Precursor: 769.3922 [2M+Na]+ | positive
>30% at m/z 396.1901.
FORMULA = C20H27N3O4
FRAGMENTS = 396.1901 C20H27N3NaO4+
INSTRUMENT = Bruker timsTOF Pro 2
COLLISION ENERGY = 40 eV
CCS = 270.4
